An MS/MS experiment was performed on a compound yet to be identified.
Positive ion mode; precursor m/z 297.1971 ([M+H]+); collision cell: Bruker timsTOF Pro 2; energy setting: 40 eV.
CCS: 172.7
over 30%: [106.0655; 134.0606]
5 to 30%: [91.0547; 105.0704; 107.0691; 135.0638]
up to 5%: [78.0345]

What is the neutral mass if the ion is [M+H]+? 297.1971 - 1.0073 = 296.1898 Da.
Searched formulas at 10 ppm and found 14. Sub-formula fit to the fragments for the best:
C16H25FN2O2 -0.6 ppm, 93%
C9H25FN8S -2.9 ppm, 54%
C19H24N2O +3.2 ppm, 93%
C16H28N2OS -8.1 ppm, 93%
C12H21FN8 +8.4 ppm, 93%
Fragment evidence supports C19H24N2O and C12H21FN8 equally; accepted formula C19H24N2O at +3.2 ppm with RDBE 9.
My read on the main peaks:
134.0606 C8H8NO+, loss of C11H17N
106.0655 C7H8N+, loss of C12H17NO
105.0704 C8H9+, loss of C11H16N2O
91.0547 C7H7+, loss of C12H18N2O
78.0345 C5H4N+, loss of C14H21NO
Fragment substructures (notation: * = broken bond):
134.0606 *C(=O)CCc1ccccn1
106.0655 *CCc1ccccn1
78.0345 *c1ccccn1
The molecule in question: N-(3-methyl-3-phenylbutan-2-yl)-3-(pyridin-2-yl)propanamide (C19H24N2O), SMILES CC(NC(=O)CCc1ccccn1)C(C)(C)c1ccccc1.
A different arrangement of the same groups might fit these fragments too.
